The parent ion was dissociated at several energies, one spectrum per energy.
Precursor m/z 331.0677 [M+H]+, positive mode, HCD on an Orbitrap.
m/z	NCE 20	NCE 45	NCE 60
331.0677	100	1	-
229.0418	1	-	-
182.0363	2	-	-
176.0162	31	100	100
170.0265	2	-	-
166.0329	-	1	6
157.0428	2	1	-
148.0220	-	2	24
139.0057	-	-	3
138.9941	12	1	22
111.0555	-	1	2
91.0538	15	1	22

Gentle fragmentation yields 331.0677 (C15H15N4OS2+) as the main ion, while stronger fragmentation makes 176.0162 (C9H6NOS+) the main ion.
Question: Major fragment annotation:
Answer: 176.0162 C9H6NOS+, 148.0220 C8H6NS+
Question: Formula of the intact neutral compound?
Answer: C15H14N4OS2
Question: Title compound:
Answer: 2-methyl-N-(2-methyl-2,6-dihydro-4H-thieno[3,4-c]pyrazol-3-yl)-1,3-benzothiazole-6-carboxamide
Question: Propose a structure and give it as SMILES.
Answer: Cc1nc2ccc(C(=O)Nc3c4c(nn3C)CSC4)cc2s1
